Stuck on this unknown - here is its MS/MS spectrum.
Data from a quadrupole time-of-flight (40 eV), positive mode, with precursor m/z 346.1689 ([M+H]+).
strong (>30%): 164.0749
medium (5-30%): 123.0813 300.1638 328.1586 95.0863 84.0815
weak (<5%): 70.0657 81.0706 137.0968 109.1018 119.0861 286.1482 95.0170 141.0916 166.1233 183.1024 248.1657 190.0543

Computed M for [M+H]+: 346.1689 - 1.0073 = 345.1616
Of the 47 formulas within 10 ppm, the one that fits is C16H27NO5S (+1.8 ppm, RDBE 4).
Fragment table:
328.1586 C16H26NO4S+, loss of water (H2O)
300.1638 C15H26NO3S+, loss of formic acid (or H2O + CO) (CH2O2)
164.0749 C6H14NO2S+, loss of C10H14O3
123.0813 C8H11O+, loss of C8H17NO4S
95.0863 C7H11+, loss of C9H17NO5S
84.0815 C5H10N+, loss of C11H18O5S
70.0657 C4H8N+, loss of C12H20O5S; pyrrolinium (proline/pyrrolidine immonium)
The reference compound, CS(=O)(=O)CC1CCCN1C(=O)CC1(CC(=O)O)CCCCC1, has the formula C16H27NO5S.
